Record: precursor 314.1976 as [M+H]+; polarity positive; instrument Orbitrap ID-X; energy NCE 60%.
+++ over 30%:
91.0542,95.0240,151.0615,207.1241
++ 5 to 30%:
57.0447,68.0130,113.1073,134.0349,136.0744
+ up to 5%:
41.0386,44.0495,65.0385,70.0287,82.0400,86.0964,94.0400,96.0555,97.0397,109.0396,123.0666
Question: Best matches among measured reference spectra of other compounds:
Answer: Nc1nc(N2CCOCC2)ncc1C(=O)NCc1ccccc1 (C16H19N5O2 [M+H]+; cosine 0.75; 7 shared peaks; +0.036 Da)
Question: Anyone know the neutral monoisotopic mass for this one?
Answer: 313.1903
Question: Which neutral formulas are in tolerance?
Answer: C17H23N5O (+0.2 ppm), C9H25ClFN9 (-0.7 ppm), C13H28FNO6 (+0.8 ppm), C9H27N7O3S (+2.3 ppm); 8 CHNOPSFCl formulas within 5 ppm
Question: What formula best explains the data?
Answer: C17H23N5O
Question: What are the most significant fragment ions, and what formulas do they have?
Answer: 207.1241 C10H15N4O+, 151.0615 C6H7N4O+, 91.0542 C7H7+
Question: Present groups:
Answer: amide, benzene ring, pyrimidine
Question: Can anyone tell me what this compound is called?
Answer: 4-AMINO-N-BENZYL-2-[BUTYL(METHYL)AMINO]PYRIMIDINE-5-CARBOXAMIDE
Question: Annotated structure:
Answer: CCCCN(C)c1ncc(C(=O)NCc2ccccc2)c(N)n1
